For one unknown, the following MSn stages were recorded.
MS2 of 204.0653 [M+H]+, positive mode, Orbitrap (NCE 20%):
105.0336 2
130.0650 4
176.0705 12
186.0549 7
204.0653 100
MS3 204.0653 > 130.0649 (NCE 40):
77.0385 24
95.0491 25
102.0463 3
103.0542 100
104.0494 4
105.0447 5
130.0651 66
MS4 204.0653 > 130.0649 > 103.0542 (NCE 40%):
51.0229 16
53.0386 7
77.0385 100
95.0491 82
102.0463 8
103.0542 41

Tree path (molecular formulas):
C11H10NO3+ -(C2H2O3)-> C9H8N+ -(CHN)-> C8H7+
{"formula": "C11H9NO3", "smiles": "Cc1nc(C(=O)O)c(-c2ccccc2)o1"}
